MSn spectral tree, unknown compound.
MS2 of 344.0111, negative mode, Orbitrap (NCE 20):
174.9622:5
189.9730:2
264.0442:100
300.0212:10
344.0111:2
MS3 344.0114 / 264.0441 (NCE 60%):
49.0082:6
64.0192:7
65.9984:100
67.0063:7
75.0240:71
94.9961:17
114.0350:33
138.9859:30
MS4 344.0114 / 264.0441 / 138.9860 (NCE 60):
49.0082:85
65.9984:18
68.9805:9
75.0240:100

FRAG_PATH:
C12H11ClN3O5S-, minus CHClO2 gives C11H10N3O3S-, minus C5H7N3O gives C6H3O2S-
1. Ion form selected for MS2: [M-H]-
2. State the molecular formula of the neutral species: C12H12ClN3O5S
3. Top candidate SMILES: COc1cc(NS(=O)(=O)c2ccc(C(=O)O)c(Cl)c2)nn1C
